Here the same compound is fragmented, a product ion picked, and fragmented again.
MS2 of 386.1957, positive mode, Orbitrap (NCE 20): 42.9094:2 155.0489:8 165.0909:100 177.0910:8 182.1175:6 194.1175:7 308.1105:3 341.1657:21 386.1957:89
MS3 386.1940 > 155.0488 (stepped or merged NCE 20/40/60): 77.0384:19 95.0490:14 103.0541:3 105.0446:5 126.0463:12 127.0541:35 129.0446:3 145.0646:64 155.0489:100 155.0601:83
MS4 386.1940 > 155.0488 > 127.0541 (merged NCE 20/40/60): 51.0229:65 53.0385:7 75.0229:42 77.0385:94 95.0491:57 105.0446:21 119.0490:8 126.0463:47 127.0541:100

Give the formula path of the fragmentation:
C22H28NO5+ -(C11H21NO4)-> C11H7O+ -(CO)-> C10H7+
Which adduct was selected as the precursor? [M+H]+. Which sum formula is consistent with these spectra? C22H27NO5. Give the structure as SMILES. COc1ccc(CCNC(=O)COc2cccc3c2OC(C)(C)C3)cc1OC.
